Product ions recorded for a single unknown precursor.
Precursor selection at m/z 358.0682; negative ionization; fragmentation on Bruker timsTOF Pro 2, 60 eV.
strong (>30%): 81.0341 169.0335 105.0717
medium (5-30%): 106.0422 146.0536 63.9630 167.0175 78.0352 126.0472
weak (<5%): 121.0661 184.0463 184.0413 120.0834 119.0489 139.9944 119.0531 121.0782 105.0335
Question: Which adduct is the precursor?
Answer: [M-H]-
Question: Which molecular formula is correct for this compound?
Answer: C14H15F2N3O4S
Question: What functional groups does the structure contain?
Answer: carboxylic acid; aniline nitrogen; sulfonamide; benzene ring; pyrazole
Question: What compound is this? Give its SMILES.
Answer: CCc1ccc(S(=O)(=O)Nc2ccn(CC(F)F)n2)cc1C(=O)O
